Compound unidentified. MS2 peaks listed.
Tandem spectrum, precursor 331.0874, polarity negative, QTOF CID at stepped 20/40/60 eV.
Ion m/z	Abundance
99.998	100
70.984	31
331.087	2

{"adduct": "[M-H]-", "formula": "C15H16N4O3S", "groups": "urea, benzene ring", "smiles": "O=C(Nc1cnns1)NC(c1ccc2c(c1)OCCO2)C1CC1"}
